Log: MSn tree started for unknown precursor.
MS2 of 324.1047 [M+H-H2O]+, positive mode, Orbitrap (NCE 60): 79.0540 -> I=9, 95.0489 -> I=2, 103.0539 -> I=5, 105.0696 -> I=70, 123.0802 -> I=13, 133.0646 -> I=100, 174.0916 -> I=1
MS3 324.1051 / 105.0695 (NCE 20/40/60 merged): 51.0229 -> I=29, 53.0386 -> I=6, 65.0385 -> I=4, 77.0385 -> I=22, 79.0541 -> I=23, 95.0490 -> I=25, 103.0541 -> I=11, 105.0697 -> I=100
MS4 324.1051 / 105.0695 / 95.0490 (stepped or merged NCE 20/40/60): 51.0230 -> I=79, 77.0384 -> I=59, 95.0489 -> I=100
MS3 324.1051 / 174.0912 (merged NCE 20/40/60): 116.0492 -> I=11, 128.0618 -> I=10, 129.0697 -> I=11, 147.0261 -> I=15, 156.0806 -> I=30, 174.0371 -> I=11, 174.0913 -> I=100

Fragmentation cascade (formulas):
C19H18NO2S+, minus C11H9NO2S gives C8H9+
C19H18NO2S+, minus C8H6OS gives C11H12NO+
Which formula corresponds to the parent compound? C19H19NO3S. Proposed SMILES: Cc1ccc(C(=O)NCC(O)c2cc(-c3ccco3)cs2)c(C)c1.
